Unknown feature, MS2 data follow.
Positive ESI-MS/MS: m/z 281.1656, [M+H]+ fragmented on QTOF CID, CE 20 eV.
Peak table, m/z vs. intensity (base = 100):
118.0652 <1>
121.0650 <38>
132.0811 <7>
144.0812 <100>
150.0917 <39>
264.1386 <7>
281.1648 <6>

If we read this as [M+H]+, the neutral should be 281.1656 - 1.0073 = 280.1583 Da.
Formula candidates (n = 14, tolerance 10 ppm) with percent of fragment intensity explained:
C15H21FN2O2 -1.4 ppm, 97%
C18H20N2O +2.7 ppm, 100%
C8H18F2N8O +4.1 ppm, 79%
C15H24N2OS -9.3 ppm, 97%
C18H20N2O (+2.7 ppm, RDBE 10) gives the best fit to the product ions.
Interpretation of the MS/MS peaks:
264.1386 C18H18NO+, loss of ammonia (H3N)
150.0917 C9H12NO+, loss of C9H9N
144.0812 C10H10N+, loss of C8H11NO
132.0811 C9H10N+, loss of C9H11NO
121.0650 C8H9O+, loss of C10H12N2
Correct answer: COc1cccc(CNCCc2c[nH]c3ccccc23)c1 with formula C18H20N2O
